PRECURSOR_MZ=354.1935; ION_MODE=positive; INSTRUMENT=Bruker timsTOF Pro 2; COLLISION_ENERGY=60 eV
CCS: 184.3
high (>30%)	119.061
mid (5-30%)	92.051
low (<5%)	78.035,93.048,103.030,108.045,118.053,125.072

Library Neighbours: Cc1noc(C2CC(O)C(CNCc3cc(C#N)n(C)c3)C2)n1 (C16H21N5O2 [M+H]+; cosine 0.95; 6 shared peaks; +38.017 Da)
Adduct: [M+H]+
Neutral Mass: 353.1852
Formula: C19H23N5O2
Fragments: 119.061 C7H7N2+; 118.053 C7H6N2+; 103.030 C6H3N2+; 92.051 C6H6N+
Smiles: N#Cc1cc(CN2CCC(Oc3ccnc(CNC(C)=O)c3)C2)cn1C
